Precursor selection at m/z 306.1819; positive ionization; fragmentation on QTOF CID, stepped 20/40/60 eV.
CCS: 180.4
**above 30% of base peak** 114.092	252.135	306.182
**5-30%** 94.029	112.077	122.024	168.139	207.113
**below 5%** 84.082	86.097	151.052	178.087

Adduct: [M+H]+
Formula: C16H23N3O3
Smiles: c1c(O)cncc1C(=O)N(CC1CC1)CC1CN(C)CCO1
